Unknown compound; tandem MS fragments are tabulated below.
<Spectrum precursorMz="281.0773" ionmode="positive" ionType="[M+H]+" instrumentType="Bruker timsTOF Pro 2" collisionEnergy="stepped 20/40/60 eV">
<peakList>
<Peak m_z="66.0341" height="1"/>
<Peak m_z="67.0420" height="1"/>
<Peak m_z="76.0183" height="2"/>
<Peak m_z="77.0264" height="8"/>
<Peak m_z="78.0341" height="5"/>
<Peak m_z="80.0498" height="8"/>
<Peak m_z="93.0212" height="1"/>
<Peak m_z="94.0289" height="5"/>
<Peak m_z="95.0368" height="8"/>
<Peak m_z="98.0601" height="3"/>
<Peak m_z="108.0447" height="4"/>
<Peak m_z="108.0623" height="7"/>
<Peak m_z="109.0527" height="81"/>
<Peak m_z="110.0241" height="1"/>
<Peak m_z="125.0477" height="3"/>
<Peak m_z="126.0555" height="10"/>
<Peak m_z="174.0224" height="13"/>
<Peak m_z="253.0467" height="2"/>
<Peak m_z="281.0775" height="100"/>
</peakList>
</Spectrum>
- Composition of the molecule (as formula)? C10H14F2N2O3S
- Which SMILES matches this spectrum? CCN(CC(F)F)S(=O)(=O)c1ccc(OC)nc1
- State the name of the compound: N-(2,2-difluoroethyl)-N-ethyl-6-methoxypyridine-3-sulfonamide
